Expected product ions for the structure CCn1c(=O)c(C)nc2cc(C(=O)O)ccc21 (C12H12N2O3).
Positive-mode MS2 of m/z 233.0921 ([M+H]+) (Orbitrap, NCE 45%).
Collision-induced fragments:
92.049 6
119.060 4
133.076 13 C8H9N2+
159.055 5 C9H7N2O+
163.050 7 C8H7N2O2+
174.066 11
177.066 51 C9H9N2O2+
187.050 3 C10H7N2O2+
192.076 10
205.061 100 C10H9N2O3+
205.097 5 C11H13N2O2+
